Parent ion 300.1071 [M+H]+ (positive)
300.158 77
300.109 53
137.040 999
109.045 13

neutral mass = 299.0991
formula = C14H18FNO3S
smiles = Fc1cc(C)ccc1C(=O)N1CCS(=O)(=O)C(C)(C)C1
name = 4-(2-fluoro-4-methylbenzoyl)-2,2-dimethyl-1lambda6-thiomorpholine-1,1-dione
instrument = Bruker timsTOF Pro 2
collision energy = 20 eV
ccs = 164.8
